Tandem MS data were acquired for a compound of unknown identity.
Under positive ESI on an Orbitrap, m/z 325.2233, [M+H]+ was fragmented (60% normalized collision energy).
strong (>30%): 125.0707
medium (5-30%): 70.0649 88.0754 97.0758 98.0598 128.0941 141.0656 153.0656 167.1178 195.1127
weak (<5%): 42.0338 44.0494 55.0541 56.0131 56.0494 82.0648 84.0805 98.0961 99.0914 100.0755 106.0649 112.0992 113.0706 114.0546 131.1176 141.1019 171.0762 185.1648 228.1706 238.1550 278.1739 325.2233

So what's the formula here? C16H28N4O3. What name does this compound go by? 2-{4-[4-(2-hydroxyethyl)-1-piperazinyl]butyl}tetrahydro-1H-pyrrolo[1,2-c]imidazole-1,3(2H)-dione. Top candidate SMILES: C1CN(CCCCN2C(=O)C3CCCN3C2=O)CCN1CCO.
